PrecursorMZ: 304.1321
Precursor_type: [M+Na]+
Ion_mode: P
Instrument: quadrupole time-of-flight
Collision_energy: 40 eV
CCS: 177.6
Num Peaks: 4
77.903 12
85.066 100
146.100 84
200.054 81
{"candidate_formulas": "C15H20FNO3 (+0.6 ppm), C8H17F2N7O2 (+6.0 ppm), C15H23NO2S (-7.4 ppm), C13H19F4NO (+9.3 ppm); 17 CHNOPSFCl formulas within 10 ppm", "formula": "C15H20FNO3", "smiles": "COc1ccc(CNC(=O)C2CCCOC2C)cc1F"}
